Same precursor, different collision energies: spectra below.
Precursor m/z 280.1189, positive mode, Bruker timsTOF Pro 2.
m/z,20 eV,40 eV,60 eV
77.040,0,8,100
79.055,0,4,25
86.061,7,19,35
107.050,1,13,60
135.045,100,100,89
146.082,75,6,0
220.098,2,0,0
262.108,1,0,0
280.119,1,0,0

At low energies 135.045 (C8H7O2+) dominates the spectrum; 77.040 (C6H5+) does so at high energies.
1. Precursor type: [M+H]+
2. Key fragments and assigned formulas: 146.082 C6H12NO3+, 135.045 C8H7O2+, 107.050 C7H7O+, 86.061 C4H8NO+, 79.055 C6H7+, 77.040 C6H5+
3. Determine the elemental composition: C14H17NO5
4. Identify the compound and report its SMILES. Cc1ccc(C(=O)N2CCOCC2CC(=O)O)c(O)c1
